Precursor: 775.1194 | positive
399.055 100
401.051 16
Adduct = [2M+Na]+
Formula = C18H17ClN2O3S
Instrument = Bruker timsTOF Pro 2
Collision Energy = 20 eV
Ccs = 256.9
